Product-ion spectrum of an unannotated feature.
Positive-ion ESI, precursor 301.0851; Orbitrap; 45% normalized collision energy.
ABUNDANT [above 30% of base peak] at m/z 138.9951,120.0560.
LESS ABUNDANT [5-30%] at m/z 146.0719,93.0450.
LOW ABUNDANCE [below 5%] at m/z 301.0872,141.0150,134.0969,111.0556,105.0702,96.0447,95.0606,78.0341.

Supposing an [M+H]+ ion, M works out to 301.0851 - 1.0073 = 300.0778 Da.
Mass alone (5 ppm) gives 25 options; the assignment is C15H13ClN4O, error +0.1 ppm, RDBE 11.
Reading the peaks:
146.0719 C8H8N3+, loss of C7H6ClNO
138.9951 C7H4ClO+, loss of C8H10N4
120.0560 C6H6N3+, loss of C9H8ClNO
Assign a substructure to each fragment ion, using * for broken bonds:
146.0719 *C(C)c1nnc2ccccn12
138.9951 *C(=O)c1ccc(Cl)cc1
120.0560 *c1nnc2ccccn12
What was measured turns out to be CC(NC(=O)c1ccc(Cl)cc1)c1nnc2ccccn12, i.e. C15H13ClN4O.
